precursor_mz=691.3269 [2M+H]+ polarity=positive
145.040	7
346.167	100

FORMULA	C20H19N5O
GROUPS	amide; pyridine; piperidine
NAME	4-{1H-pyrrolo[2,3-b]pyridin-3-yl}-1-{1H-pyrrolo[2,3-b]pyridine-6-carbonyl}piperidine
SMILES	O=C(c1ccc2cc[nH]c2n1)N1CCC(c2c[nH]c3ncccc23)CC1
INSTRUMENT	Bruker timsTOF Pro 2
COLLISION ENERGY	40 eV
CCS	249.8
